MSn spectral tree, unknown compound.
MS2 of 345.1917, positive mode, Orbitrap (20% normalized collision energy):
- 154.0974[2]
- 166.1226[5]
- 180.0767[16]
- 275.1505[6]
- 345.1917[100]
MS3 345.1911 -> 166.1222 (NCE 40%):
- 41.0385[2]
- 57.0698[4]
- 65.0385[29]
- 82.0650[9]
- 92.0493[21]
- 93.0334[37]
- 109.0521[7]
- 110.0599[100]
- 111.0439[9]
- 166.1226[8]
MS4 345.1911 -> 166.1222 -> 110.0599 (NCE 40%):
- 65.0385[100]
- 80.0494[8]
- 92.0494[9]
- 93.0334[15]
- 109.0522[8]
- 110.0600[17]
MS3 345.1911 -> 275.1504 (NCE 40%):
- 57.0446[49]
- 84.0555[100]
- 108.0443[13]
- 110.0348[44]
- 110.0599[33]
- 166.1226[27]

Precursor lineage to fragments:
C18H25N4O3+ -(C8H9N3O2)-> C10H16NO+ -(C4H8)-> C6H8NO+
C18H25N4O3+ -(C4H6O)-> C14H19N4O2+
By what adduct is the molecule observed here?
[M+H]+
Molecular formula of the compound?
C18H24N4O3
Structure, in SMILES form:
C1COCC1n1cc(NC(=O)Nc2ccc(OCCCC)cc2)cn1
